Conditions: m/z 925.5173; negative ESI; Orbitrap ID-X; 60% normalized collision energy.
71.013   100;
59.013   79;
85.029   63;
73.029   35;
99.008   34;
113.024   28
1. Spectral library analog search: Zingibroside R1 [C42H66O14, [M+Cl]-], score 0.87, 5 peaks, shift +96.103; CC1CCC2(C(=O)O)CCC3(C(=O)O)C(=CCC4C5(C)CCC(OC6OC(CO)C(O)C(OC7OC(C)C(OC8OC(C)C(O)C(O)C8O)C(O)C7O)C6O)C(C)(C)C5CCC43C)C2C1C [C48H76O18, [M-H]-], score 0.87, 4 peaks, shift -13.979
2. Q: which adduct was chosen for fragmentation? [M-H]-
3. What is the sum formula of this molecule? C48H78O17
4. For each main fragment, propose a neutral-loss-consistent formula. 99.008 C4H3O3-, 85.029 C4H5O2-, 73.029 C3H5O2-, 71.013 C3H3O2-, 59.013 C2H3O2-
5. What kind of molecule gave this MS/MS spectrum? Prenol lipids / Terpene glycosides
6. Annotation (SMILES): C1CC2(C)C(O)CC(C)(C)CC2C2=CCC3C4(C)CCC(OC5OC(C(=O)O)C(O)C(O)C5OC5OC(CO)C(O)C(O)C5OC5OC(C)C(O)C(O)C5O)C(C)(C)C4CCC3(C)C12C
7. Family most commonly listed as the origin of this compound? Fabaceae
